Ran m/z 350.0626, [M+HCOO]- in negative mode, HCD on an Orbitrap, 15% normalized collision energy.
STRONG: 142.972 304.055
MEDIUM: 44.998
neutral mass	305.0641
candidate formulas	C16H16ClNOS (+0.9 ppm), C12H6F3N7 (+2.4 ppm), C7H17Cl2N5O4 (-4.5 ppm); 26 CHNOPSFCl formulas within 5 ppm
formula	C16H16ClNOS
groups	amide; thioether; benzene ring; aryl chloride
smiles	Cc1ccc(NC(=O)CCSc2ccc(Cl)cc2)cc1
